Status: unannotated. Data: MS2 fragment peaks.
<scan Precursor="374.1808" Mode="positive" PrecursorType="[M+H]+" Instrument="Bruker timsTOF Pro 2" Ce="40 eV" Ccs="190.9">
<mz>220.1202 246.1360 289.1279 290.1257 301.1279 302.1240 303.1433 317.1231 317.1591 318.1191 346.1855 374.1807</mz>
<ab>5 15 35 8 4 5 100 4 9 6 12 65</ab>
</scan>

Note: [M+H]+ assumed; M = 374.1808 - 1.0073 = 373.1735 Da.
Of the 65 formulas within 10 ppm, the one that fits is C16H22F3N5O2 (+2.6 ppm, RDBE 7).
Observed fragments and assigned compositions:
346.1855 C15H23F3N5O+, loss of carbon monoxide (CO)
317.1591 C14H20F3N4O+, loss of C2H3NO
303.1433 C13H18F3N4O+, loss of C3H5NO
290.1257 C11H15F3N5O+, loss of C5H8O
289.1279 C12H16F3N4O+, loss of C4H7NO
Portions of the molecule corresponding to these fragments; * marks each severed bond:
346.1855 *CN(CCN(*)C)c1cc(N2CC(C(F)(F)F)OC(C)(C)C2)ncn1
317.1591 *CCN(C*)c1cc(N2CC(C(F)(F)F)OC(C)(C)C2)ncn1
Everything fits CN1CCN(c2cc(N3CC(C(F)(F)F)OC(C)(C)C3)ncn2)CC1=O, a C16H22F3N5O2 molecule.
